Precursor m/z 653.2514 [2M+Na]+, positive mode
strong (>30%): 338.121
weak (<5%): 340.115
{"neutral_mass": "315.1304", "formula": "C15H22FNO3S", "instrument": "Bruker timsTOF Pro 2", "collision_energy": "20/40/60 eV combined", "ccs": "236.1"}
